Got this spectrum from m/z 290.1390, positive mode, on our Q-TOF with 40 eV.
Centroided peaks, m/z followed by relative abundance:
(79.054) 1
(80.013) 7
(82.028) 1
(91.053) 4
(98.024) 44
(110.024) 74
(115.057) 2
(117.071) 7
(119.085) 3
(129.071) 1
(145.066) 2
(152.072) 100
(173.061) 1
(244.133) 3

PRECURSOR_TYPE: [M+H]+. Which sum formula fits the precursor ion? C16H20NO4+. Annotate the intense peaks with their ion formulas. 152.072 C8H10NO2+, 117.071 C9H9+, 110.024 C5H4NO2+, 98.024 C4H4NO2+, 80.013 C4H2NO+. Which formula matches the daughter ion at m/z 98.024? C4H4NO2+. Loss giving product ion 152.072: C8H10O2. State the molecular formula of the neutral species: C16H19NO4. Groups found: carboxylic acid, imide. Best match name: 2-{3,5-dioxo-4-azatetracyclo[5.3.2.0^{2,6}.0^{8,10}]dodec-11-en-4-yl}-3-methylbutanoic acid. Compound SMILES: CC(C)C(C(=O)O)N1C(=O)C2C3C=CC(C4CC34)C2C1=O.
